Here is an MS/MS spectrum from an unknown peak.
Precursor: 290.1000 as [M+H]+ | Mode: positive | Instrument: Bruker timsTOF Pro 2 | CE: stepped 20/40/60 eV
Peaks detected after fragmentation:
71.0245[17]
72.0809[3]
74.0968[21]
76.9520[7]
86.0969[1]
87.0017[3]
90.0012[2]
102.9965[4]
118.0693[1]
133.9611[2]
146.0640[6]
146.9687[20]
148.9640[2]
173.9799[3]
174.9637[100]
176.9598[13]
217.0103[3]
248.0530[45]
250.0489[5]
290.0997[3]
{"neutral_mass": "289.0919", "precursor_ion": "C11H20N3O2S2+", "fragments": "248.0530 C8H14N3O2S2+, 174.9637 C4H3N2O2S2+, 74.0968 C4H12N+", "neutral_losses": "C3H6 (propene) to 248.0530", "formula": "C11H19N3O2S2", "rdbe": "4", "groups": "amide, thioether", "smiles": "CC(C)CNC(=O)CSc1nnc(OC(C)C)s1"}
